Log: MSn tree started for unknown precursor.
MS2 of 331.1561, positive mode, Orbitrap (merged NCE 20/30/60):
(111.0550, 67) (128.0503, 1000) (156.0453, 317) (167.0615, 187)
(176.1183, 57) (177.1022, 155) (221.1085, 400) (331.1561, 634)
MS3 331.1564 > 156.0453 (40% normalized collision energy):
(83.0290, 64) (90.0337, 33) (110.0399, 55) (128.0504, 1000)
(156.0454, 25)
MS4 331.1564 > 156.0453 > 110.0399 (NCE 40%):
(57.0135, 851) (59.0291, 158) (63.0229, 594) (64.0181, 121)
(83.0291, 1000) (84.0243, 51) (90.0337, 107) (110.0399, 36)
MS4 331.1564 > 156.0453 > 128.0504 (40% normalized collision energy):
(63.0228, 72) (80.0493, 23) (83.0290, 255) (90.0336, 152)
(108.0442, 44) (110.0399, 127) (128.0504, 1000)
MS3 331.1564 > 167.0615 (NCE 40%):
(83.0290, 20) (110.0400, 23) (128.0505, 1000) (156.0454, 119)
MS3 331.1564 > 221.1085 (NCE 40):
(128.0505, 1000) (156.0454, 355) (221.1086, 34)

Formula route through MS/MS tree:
C17H20FN4O2+ -(C9H12N2O)-> C8H8FN2O+
C17H20FN4O2+ -(C5H6N2O)-> C12H14FN2O+
- What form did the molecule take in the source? [M+H]+
- Based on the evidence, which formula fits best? C17H19FN4O2
- Propose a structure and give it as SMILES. C(=O)(c1cc(C)c(F)cn1)N1CCC(COc2ccc(C)nn2)C1
